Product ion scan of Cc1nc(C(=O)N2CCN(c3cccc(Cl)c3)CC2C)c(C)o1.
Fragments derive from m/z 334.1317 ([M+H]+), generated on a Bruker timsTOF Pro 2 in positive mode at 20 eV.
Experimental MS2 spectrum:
334.1326 (I=100), 316.1225 (I=2), 291.0903 (I=9), 277.0739 (I=22), 209.0849 (I=6), 207.1138 (I=4), 181.0978 (I=17), 167.0820 (I=66), 124.0399 (I=91)
CCS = 181.0
